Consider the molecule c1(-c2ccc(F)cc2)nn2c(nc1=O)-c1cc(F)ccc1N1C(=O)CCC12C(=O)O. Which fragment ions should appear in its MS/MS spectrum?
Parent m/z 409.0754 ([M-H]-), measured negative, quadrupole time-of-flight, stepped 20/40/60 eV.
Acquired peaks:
strong (>30%): 365.085 312.060 309.084 244.053 216.057 135.037
medium (5-30%): 284.064 256.058 228.063 191.026 189.047 162.035
weak (<5%): 281.091 279.074 241.083 229.041 203.028 188.051 161.018 115.031
Ion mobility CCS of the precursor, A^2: 268.5
